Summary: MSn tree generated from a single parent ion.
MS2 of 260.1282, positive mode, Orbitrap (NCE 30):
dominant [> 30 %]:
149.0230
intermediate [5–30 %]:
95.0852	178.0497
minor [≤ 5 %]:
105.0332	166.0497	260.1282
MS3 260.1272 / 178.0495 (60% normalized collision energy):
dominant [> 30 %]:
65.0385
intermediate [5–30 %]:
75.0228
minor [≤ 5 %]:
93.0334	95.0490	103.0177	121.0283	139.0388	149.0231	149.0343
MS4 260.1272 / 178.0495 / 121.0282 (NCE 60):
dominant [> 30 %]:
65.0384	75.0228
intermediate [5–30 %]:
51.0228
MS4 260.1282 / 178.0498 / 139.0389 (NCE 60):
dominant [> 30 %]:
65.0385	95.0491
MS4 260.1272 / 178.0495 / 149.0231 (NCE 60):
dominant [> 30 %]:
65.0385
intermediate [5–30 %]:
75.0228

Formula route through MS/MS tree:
C15H18NO3+, minus C6H10 gives C9H8NO3+, minus C2H3NO gives C7H5O2+
C15H18NO3+, minus C6H10 gives C9H8NO3+, minus C2HN gives C7H7O3+
C15H18NO3+, minus C6H10 gives C9H8NO3+, minus CH3N gives C8H5O3+
Adduct	[M+H]+
Formula	C15H17NO3
Smiles	CC1(C)C2CN(C(=O)c3ccc(C(=O)O)cc3)CC21
